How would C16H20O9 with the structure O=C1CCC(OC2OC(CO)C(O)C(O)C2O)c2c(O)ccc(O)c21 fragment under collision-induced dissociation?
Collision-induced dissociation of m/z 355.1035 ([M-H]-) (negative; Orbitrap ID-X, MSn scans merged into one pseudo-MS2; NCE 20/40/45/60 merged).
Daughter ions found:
>30% at m/z 175.0398 [C10H7O3-].
5-30% at m/z 174.0320 [C10H6O3-], 147.0451 [C9H7O2-], 157.0293 [C10H5O2-].
